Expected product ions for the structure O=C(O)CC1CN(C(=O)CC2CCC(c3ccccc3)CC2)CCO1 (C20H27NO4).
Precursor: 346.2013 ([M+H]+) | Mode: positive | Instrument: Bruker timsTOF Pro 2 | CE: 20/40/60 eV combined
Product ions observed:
BIG PEAKS (> 30 %):
91.055 128.071 146.082 155.086 346.202
MID-SIZE PEAKS (5–30 %):
77.039 79.055 85.029 86.061 105.034 105.071 117.070 141.070 157.101 183.117 201.128
CCS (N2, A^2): 189.3
